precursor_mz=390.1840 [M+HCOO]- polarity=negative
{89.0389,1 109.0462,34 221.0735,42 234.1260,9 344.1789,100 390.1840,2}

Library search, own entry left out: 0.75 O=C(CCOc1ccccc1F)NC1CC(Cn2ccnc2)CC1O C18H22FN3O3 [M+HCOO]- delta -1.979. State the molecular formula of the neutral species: C19H24FN3O2. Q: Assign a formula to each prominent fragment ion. 344.1789 C19H23FN3O2-, 221.0735 C11H10FN2O2-, 109.0462 C7H6F-. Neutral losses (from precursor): CH2O2 (formic acid from the adduct) to 344.1789. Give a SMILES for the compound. O=C(Cc1cccc(F)c1)NCCNC(=O)N1CC2CC=CCC2C1. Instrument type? Bruker timsTOF Pro 2. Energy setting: stepped 20/40/60 eV. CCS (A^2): 194.9.
